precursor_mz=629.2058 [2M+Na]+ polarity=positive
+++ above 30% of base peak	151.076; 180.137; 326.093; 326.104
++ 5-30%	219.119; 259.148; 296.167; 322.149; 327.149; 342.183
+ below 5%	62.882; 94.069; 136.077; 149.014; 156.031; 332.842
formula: C14H16F3NO3
groups: amide, alcohol, methoxy, benzene ring, piperidine, trifluoromethyl
smiles: C1CN(C(=O)c2ccc(OC)cc2)CCC1(O)C(F)(F)F
name: 1-(4-methoxybenzoyl)-4-(trifluoromethyl)piperidin-4-ol
instrument: Bruker timsTOF Pro 2
collision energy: 60 eV
ccs: 249.2
